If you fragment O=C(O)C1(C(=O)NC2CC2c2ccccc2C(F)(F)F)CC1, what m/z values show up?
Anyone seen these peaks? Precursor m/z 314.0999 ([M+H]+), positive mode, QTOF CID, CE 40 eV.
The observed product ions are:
{"peak_mz": [95.013,113.024,115.055,124.040,133.045,135.061,142.066,145.045,153.052,159.042,160.056,162.072,165.052,182.078,185.060,188.051],
 "y": [45,42,12,10,4,4,19,6,13,12,8,100,34,17,12,4],
 "annotation": ["C5H3O2+","C5H5O3+","C9H7+","","C9H6F+","C9H8F+","","C10H6F+","C9H7F2+","C8H6F3+","C10H7FN+","","","","",""]}
CCS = 163.8
